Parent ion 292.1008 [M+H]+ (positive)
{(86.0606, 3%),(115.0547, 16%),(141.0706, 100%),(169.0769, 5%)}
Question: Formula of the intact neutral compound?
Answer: C15H17NO3S
Question: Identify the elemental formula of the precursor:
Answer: C15H18NO3S+
Question: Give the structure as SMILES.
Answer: Cc1ccc2cc(S(=O)(=O)N3CCOCC3)ccc2c1
Question: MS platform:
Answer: Bruker timsTOF Pro 2
Question: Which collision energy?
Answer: 40 eV
Question: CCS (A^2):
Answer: 164.4
